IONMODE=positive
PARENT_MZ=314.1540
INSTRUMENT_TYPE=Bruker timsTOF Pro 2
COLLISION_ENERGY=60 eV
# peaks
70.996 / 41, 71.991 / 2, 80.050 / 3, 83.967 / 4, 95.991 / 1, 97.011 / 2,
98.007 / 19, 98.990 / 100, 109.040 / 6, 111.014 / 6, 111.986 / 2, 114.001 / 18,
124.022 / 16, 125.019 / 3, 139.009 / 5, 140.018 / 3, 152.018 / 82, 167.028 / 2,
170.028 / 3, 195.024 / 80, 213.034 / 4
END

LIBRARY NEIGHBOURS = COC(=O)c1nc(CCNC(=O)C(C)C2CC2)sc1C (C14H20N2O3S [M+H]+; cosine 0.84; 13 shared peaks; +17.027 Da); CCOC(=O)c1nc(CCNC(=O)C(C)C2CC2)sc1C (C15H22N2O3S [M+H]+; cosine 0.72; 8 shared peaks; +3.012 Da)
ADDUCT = [M+H]+
CANDIDATE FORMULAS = C14H23N3O3S (+2.3 ppm), C11H21F2N3O5 (+5.7 ppm), C14H20FN3O4 (+9.4 ppm); 33 CHNOPSFCl formulas within 10 ppm
FORMULA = C14H23N3O3S
FRAGMENTS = 213.034 C8H9N2O3S+, 195.024 C8H7N2O2S+, 152.018 C7H6NOS+, 139.009 C6H5NOS+, 124.022 C6H6NS+, 114.001 C4H4NOS+, 111.014 C5H5NS+, 98.007 C4H4NS+
SMILES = CCOC(=O)c1nc(CCNC(=O)N(C)C(C)C)sc1C
